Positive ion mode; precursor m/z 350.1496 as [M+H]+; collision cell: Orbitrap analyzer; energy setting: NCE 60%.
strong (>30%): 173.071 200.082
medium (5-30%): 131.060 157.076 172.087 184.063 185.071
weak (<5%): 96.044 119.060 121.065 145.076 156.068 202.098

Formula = C20H19N3O3
Groups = amide; benzene ring; pyridine; pyrimidine
Smiles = CC(Oc1ccccc1)C(=O)N1CCc2nc3ccccn3c(=O)c2C1
